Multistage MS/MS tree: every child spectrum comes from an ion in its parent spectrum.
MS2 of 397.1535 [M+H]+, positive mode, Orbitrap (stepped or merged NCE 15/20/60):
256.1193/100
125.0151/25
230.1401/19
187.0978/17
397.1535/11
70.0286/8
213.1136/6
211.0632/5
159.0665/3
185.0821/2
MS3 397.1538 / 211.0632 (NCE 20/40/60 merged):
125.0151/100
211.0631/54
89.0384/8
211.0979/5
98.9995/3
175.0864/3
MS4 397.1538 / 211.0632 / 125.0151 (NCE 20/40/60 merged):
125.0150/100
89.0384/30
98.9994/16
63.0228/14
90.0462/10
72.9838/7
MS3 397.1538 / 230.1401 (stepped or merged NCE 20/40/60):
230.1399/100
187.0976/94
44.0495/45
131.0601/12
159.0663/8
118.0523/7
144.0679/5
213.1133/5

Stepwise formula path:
C20H22ClN6O+, minus C10H10N4 gives C10H12ClN2O+, minus C3H6N2O gives C7H6Cl+
C20H22ClN6O+, minus C8H6ClNO gives C12H16N5+
{"formula": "C20H21ClN6O", "smiles": "O=C(NCCn1nc(-c2cnccn2)cc1C1CC1)NCc1ccc(Cl)cc1"}
